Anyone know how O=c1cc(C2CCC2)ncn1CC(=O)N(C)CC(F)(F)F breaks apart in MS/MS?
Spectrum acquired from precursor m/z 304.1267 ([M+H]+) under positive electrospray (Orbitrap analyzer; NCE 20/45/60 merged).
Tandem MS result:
Strong, >30%: 304.1269 [C13H17F3N3O2+] | Medium, 5-30%: 276.0957 [C11H13F3N3O2+] / 163.0502 [C8H7N2O2+] / 154.0473 [C5H7F3NO+] / 153.0657 / 135.0552 [C7H7N2O+] / 126.0523 [C4H7F3N+] / 124.0756 / 96.0442 / 68.0492 [C4H6N+] / 55.0177 [C3H3O+] | Weak, <5%: 191.0814 [C10H11N2O2+] / 181.0972 / 163.0866 [C9H11N2O+] / 112.0367 [C3H5F3N+] / 43.0178 [C2H3O+]
